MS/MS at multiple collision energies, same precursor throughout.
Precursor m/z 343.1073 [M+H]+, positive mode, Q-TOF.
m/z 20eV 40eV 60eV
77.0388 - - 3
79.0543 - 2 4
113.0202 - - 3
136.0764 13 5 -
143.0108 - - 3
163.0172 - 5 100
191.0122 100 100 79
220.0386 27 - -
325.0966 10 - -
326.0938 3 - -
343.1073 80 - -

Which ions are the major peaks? 325.0966 C16H13F4N2O+, 220.0386 C9H6F4NO+. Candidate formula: C16H14F4N2O2. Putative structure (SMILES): O=C(NCc1noc2c1CCCC2)c1cc(C(F)(F)F)ccc1F.
